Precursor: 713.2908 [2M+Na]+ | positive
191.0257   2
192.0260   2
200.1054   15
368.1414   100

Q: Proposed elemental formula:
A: C18H23N3O2S
Q: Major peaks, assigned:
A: 200.1054 C11H15NNaO+
Q: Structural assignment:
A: COc1ccccc1CN(C(=O)NCc1nc(C)c(C)s1)C1CC1
Q: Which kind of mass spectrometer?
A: Bruker timsTOF Pro 2
Q: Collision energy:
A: 60 eV
Q: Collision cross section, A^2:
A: 257.2
